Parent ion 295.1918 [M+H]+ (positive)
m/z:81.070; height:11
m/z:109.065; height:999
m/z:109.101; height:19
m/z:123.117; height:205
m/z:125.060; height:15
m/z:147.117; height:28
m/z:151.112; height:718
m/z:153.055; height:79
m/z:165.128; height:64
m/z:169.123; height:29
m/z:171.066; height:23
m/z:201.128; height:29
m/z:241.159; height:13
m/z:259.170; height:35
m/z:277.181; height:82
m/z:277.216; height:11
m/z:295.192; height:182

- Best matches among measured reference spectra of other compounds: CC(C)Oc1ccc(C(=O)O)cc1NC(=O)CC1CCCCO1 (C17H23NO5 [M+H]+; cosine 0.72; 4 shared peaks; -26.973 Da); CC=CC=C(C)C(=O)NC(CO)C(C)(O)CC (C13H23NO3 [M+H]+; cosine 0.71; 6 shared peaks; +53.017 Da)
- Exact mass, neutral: 294.1831
- Give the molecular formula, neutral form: C17H26O4
- Calculate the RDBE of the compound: 5
- Which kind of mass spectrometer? Orbitrap ID-X
- Which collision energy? NCE 15
